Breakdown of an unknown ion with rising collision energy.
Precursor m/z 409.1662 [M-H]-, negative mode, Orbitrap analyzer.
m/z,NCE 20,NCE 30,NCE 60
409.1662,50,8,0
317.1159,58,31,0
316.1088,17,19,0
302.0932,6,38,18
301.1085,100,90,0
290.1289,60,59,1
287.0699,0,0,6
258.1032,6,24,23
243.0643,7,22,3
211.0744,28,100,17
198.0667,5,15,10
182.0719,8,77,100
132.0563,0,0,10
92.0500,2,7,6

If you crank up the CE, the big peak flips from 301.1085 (C18H13N4O-) to 182.0719 (C11H8N3-).
Formula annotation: C25H22N4O2. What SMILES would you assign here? COc1ccccc1C1C(C(=O)Nc2ccccc2)=C(C)Nc2nc3ccccc3n21.
